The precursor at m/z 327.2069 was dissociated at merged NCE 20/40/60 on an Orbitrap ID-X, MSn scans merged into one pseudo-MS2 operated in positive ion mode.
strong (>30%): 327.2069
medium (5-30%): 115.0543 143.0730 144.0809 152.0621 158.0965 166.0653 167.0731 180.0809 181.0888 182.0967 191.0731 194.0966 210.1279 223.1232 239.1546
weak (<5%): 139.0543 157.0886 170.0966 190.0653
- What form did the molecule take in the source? [M+H]+
- So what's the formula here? C20H26N2O2
- Compound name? Aritmina
- SMILES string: CCC1C2CC3C4N(C)c5ccccc5C45CC(C2C5O)N3C1O
- Found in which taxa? Rauvolfia serpentina, Rauvolfia volkensii, Rauvolfia verticillata, Rauvolfia yunnanensis, among others
